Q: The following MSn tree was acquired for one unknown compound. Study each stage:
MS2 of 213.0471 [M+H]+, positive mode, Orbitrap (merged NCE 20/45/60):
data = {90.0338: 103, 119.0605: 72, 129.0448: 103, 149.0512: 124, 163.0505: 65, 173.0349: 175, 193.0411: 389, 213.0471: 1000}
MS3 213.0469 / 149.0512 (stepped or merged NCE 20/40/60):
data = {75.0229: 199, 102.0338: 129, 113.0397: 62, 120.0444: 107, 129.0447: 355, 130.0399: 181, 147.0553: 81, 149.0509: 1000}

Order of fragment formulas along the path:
C9H7F2N2O2+, minus CHFO2 gives C8H6FN2+
{"formula": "C9H6F2N2O2", "smiles": "O=C(O)c1ccc2nc(C(F)F)[nH]c2c1"}
